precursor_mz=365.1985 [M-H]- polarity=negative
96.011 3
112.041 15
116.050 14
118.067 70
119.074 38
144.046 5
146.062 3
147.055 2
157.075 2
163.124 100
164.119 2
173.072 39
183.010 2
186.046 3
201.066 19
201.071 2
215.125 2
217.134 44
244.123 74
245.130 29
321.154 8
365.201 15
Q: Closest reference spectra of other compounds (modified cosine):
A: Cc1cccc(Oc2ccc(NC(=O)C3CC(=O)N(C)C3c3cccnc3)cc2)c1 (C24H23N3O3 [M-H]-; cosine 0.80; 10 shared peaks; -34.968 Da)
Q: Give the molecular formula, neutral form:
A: C21H26N4O2
Q: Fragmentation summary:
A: 244.123 C14H16N2O2-; 217.134 C13H17N2O-; 173.072 C10H9N2O-; 163.124 C10H15N2-; 118.067 C8H8N-
Q: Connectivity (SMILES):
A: Cc1cc(CN(C)C)cc(NC(=O)C2CC(=O)N(C)C2c2cccnc2)c1
Q: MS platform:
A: Bruker timsTOF Pro 2
Q: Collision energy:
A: 40 eV
Q: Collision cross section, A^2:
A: 201.7
